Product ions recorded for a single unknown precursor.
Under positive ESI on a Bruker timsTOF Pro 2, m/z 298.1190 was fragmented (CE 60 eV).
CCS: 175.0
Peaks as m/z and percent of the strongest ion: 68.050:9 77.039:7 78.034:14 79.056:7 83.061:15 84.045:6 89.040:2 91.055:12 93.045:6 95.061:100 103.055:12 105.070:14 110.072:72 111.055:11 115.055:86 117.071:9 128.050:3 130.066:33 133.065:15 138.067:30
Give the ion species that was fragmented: [M+H]+. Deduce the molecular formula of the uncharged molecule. C16H15N3O3. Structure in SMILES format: Cc1cc(C(=O)NC2CC(C(=O)O)c3ccccc32)ncn1.
